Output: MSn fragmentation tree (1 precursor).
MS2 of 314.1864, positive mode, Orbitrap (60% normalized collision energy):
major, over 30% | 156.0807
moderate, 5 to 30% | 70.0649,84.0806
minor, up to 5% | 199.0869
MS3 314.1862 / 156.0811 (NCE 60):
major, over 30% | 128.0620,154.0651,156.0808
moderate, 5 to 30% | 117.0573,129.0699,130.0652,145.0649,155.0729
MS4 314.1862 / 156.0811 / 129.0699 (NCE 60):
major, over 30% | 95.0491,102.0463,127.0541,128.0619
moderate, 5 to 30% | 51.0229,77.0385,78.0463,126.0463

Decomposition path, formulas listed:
C18H24N3O2+, minus C7H14N2O2 gives C11H10N+, minus CHN gives C10H9+
{"adduct": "[M+H]+", "formula": "C18H23N3O2", "smiles": "COC1CCN(C(=O)NCCc2cccc3cccnc23)CC1"}
